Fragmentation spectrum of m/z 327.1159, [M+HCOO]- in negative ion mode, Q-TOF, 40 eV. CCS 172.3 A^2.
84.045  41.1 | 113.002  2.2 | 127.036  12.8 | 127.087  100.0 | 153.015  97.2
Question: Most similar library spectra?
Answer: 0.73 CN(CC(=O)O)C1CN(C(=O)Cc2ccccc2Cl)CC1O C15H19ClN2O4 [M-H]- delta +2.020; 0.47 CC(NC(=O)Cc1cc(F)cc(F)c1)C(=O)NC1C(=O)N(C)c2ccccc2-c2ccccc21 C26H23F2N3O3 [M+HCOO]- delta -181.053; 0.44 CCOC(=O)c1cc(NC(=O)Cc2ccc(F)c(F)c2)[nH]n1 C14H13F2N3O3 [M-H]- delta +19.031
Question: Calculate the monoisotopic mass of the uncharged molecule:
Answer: 282.1180
Question: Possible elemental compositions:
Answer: C14H16F2N2O2 (-1.0 ppm), C16H20ClFO (-3.5 ppm), C9H19FN4O3S (+5.3 ppm); 26 CHNOPSFCl formulas within 10 ppm
Question: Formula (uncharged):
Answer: C14H16F2N2O2
Question: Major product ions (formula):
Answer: 127.087 C6H11N2O-; 127.036 C7H5F2-; 84.045 C4H6NO-
Question: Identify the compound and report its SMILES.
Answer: CC1CN(C(=O)Cc2ccc(F)c(F)c2)CC1C(N)=O
